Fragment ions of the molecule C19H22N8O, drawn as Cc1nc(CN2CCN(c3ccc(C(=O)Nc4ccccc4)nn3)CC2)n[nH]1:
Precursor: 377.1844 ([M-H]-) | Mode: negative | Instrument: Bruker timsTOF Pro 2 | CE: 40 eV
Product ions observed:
- weak (0-5%): 94.042
- medium (5-30%): 95.049	137.083	163.099	180.126	239.094
- strong (30-100%): 213.079	282.137
CCS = 205.7
